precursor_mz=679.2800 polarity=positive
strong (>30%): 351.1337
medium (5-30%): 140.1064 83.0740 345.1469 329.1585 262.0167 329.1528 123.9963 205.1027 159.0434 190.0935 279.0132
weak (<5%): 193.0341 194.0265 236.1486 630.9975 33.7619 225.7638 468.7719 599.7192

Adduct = [2M+Na]+
Neutral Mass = 328.1457
Formula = C15H24N2O4S
Smiles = Cc1ccc(C)c(OCC(O)CN2CCC(S(N)(=O)=O)C2)c1
Name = 1-[3-(2,5-dimethylphenoxy)-2-hydroxypropyl]pyrrolidine-3-sulfonamide
Instrument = Bruker timsTOF Pro 2
Collision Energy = 60 eV
Ccs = 245.4
